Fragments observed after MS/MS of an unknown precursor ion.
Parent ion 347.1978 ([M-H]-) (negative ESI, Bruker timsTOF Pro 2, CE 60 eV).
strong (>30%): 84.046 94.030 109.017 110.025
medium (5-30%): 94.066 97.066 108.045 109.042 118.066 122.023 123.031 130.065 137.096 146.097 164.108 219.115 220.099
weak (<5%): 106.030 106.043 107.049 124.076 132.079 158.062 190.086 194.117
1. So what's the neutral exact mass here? 348.2049
2. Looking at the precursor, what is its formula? C19H27N2O4-
3. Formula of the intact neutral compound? C19H28N2O4
4. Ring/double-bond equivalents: 7
5. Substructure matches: amide
6. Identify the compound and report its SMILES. O=C(NC1CC12CCOCC2)C1CC1C(=O)NC1CC12CCOCC2
